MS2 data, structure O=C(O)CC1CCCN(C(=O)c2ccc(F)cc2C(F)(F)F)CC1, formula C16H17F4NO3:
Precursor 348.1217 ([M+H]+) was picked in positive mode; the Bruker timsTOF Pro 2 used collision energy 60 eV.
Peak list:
moz:79.0548, height:0.02, assignment:C6H7+
moz:81.0705, height:0.03, assignment:C6H9+
moz:113.0202, height:0.02
moz:120.0251, height:0.03
moz:143.0108, height:0.02, assignment:C7H2F3+
moz:148.0206, height:0.21
moz:163.0169, height:1.00, assignment:C7H3F4+
moz:191.0117, height:0.58, assignment:C8H3F4O+
Ion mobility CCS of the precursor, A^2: 169.6
